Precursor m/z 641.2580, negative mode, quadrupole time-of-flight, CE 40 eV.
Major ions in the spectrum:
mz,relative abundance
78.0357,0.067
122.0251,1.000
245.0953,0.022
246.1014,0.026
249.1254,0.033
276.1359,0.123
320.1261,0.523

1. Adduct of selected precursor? [2M-H]-
2. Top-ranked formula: C15H19N3O5
3. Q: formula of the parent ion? C30H37N6O10-
4. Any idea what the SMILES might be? CNC(=O)C1(COC)CCCN1C(=O)c1ccc(C(=O)O)nc1
